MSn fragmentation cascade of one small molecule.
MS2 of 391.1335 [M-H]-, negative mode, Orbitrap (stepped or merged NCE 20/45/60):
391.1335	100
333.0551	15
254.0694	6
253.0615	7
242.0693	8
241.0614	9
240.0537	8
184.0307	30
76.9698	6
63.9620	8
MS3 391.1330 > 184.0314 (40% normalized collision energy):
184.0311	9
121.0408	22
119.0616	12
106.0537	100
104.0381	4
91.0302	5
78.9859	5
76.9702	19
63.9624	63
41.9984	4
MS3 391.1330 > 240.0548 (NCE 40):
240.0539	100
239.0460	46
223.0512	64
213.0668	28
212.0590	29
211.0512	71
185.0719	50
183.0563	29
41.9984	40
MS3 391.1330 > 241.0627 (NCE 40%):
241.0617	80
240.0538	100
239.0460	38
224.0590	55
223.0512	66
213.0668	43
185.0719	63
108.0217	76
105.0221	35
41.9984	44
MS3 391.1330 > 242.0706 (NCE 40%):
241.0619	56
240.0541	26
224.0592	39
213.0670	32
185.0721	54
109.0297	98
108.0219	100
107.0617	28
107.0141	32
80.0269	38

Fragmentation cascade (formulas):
C19H23N2O5S- -(C12H15O3)-> C7H8N2O2S-
formula: C19H24N2O5S
smiles: CCCOc1ccc(C(=O)Nc2cccc(NS(C)(=O)=O)c2)cc1OCC
